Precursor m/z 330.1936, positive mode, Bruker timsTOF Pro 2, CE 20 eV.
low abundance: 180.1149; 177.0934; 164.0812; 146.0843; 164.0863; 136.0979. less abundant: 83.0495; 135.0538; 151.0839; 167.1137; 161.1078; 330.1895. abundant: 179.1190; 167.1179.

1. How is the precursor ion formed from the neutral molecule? [M+H]+
2. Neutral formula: C17H23N5O2
3. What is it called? rac-N-{[(2R,3S)-2-(1-ethyl-1H-pyrazol-4-yl)oxolan-3-yl]methyl}-2,4-dimethylpyrimidine-5-carboxamide
4. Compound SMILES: CCn1cc(C2OCCC2CNC(=O)c2cnc(C)nc2C)cn1
